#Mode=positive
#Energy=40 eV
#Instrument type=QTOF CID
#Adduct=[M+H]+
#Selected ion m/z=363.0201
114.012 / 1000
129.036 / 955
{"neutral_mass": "362.0119", "formula": "C12H9F3N4O2S2", "fragments": "114.012 C3H4N3S+", "smiles": "CSc1c[nH]nc1NS(=O)(=O)c1ccc(C#N)c(C(F)(F)F)c1"}
